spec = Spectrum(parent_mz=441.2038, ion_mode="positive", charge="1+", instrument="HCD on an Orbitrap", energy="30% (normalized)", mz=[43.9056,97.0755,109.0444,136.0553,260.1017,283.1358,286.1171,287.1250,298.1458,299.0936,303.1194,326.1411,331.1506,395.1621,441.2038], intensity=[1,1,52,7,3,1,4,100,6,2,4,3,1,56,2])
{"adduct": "[M+H]+", "formula": "C22H25FN6O3", "smiles": "CCOCCn1c(=O)c2c(nc(-n3nc(C)cc3C)n2Cc2ccccc2F)n(C)c1=O"}
